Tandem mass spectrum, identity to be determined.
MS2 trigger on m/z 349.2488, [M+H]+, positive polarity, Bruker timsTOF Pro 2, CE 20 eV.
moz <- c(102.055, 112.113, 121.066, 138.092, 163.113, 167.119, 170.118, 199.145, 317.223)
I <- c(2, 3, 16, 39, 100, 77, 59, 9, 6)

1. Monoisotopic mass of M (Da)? 348.2413
2. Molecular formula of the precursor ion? C20H33N2O3+
3. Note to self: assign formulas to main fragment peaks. 317.223 C19H29N2O2+; 199.145 C10H19N2O2+; 170.118 C9H16NO2+; 167.119 C9H15N2O+; 163.113 C11H15O+; 138.092 C8H12NO+; 121.066 C8H9O+; 112.113 C7H14N+
4. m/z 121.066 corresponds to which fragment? C8H9O+
5. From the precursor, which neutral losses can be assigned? CH4O (methanol) to 317.223
6. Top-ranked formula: C20H32N2O3
7. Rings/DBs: 6
8. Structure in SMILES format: COC1(C)CCCN(C(=O)NCc2ccc(OCCC)cc2C)CC1
9. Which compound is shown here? 4-methoxy-4-methyl-N-[(2-methyl-4-propoxyphenyl)methyl]azepane-1-carboxamide
